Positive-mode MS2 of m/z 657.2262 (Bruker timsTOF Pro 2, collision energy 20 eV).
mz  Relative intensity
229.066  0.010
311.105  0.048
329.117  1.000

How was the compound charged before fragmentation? [2M+H]+. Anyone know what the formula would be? C14H20N2O5S. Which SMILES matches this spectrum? CN(C)S(=O)(=O)c1ccc(C(=O)NC(C)(C)CC(=O)O)cc1.
